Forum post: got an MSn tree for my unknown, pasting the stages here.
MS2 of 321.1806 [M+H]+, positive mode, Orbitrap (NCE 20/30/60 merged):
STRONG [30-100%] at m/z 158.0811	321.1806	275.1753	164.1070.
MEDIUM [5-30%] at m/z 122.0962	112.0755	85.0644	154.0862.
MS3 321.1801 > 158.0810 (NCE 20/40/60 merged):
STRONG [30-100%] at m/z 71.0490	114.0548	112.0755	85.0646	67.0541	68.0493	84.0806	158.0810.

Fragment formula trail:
C17H25N2O4+ -(C10H13NO)-> C7H12NO3+
Q: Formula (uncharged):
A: C17H24N2O4
Q: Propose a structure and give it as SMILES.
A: c1(NC(=O)CC(NCC2CCCO2)C(=O)O)ccccc1CC
